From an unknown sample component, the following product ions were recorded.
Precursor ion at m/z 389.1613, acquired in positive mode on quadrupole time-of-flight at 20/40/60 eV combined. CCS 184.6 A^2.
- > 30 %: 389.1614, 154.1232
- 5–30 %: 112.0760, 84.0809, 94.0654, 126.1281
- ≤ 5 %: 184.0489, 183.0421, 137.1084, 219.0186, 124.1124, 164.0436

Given [M+H]+, one obtains M = 389.1613 - 1.0073 = 388.1540 Da.
116 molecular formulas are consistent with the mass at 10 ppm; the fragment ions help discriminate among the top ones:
C15H20N10OS -0.5 ppm, 94%
C12H29N4O6PS -1.3 ppm, 98%
C13H30FN4O2PS2 +2.2 ppm, 96%
C19H24ClF3N2O +2.8 ppm, 96%
C18H24F3N2O2P +3.3 ppm, 96%
Fragment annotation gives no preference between C19H24ClF3N2O and C12H29N4O6PS; C19H24ClF3N2O is the formula (+2.8 ppm, RDBE 7).
Diagnostic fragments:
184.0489 C10H7F3+, loss of C9H18ClN2O
183.0421 C10H6F3+, loss of C9H19ClN2O
154.1232 C9H16NO+, loss of C10H9ClF3N
126.1281 C8H16N+, loss of C11H9ClF3NO
112.0760 C6H10NO+, loss of C13H15ClF3N
94.0654 C6H8N+, loss of C13H17ClF3NO
84.0809 C5H10N+, loss of C14H15ClF3NO; tetrahydropyridinium (piperidine type)
Spectrum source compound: CC(C)N1CCC(C(=O)NC2(c3cc(C(F)(F)F)ccc3Cl)CC2)CC1, C19H24ClF3N2O.
